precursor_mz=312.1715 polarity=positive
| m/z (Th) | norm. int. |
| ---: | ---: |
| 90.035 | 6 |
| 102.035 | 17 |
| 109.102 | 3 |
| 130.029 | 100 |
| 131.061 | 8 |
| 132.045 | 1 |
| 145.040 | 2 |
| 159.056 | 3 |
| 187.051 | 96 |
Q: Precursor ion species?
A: [M+H]+
Q: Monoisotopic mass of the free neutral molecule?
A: 311.1634
Q: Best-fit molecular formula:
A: C18H21N3O2
Q: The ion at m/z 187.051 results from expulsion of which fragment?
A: C8H15N
Q: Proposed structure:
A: Cc1noc(-c2ccccc2C(=O)NC2CC23CCCCC3)n1
Q: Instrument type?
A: Bruker timsTOF Pro 2
Q: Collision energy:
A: 40 eV
Q: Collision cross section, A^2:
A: 176.6
